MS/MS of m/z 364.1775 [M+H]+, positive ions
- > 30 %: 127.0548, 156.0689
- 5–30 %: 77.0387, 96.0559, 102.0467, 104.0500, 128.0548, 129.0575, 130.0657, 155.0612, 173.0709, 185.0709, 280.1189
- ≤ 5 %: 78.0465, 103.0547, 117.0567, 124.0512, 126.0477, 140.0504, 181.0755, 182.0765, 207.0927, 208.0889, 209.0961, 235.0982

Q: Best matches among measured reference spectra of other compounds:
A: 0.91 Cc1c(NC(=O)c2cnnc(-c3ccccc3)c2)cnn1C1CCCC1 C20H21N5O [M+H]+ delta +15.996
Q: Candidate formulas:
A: C20H21N5O2 (+1.9 ppm), C19H26ClN3O2 (-3.1 ppm), C10H27F2N7OS2 (+4.3 ppm), C16H27ClFN3O3 (-6.3 ppm); 57 CHNOPSFCl formulas within 10 ppm
Q: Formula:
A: C20H21N5O2
Q: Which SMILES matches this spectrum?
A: Cc1c(NC(=O)c2cnnc(-c3ccccc3)c2)cnn1C1CCOCC1
Q: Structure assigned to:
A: N-[5-methyl-1-(oxan-4-yl)-1H-pyrazol-4-yl]-6-phenylpyridazine-4-carboxamide
Q: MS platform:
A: Bruker timsTOF Pro 2
Q: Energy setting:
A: 60 eV
Q: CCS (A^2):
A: 190.8
